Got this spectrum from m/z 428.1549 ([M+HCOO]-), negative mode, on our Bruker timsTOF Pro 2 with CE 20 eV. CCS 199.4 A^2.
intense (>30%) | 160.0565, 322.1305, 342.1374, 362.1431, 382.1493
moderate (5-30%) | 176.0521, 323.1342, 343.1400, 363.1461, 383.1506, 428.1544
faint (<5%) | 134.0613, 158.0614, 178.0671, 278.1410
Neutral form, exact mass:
383.1569
Precursor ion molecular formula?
C18H21F3N5O4-
Identify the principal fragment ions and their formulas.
382.1493 C17H19F3N5O2-, 342.1374 C17H17FN5O2-, 322.1305 C17H16N5O2-
m/z 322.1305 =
C17H16N5O2-
Which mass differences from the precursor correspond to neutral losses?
CH2O2 (formic acid from the adduct) to 382.1493
Formula:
C17H20F3N5O2
What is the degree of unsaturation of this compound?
9
Can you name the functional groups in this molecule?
urea; benzene ring; trifluoromethyl
Which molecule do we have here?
1-{[4-methyl-2-(2,2,2-trifluoroethoxy)phenyl]methyl}-3-{5H,6H,7H,8H-[1,2,4]triazolo[1,5-a]pyridin-6-yl}urea
Structure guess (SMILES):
Cc1ccc(CNC(=O)NC2CCc3ncnn3C2)c(OCC(F)(F)F)c1
